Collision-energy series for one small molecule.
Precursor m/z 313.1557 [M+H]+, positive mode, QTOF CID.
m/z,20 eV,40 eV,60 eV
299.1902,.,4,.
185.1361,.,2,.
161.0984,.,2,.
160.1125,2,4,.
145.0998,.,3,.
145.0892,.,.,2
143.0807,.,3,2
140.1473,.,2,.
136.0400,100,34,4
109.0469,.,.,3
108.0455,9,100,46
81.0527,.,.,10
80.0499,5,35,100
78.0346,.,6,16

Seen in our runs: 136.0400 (C7H6NO2+) tops the low-energy scan, 80.0499 (C5H6N+) tops the high-energy scan.
Formula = C18H20N2O3
Smiles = O=C(Cn1ccccc1=O)Nc1cccc(OC2CCCC2)c1
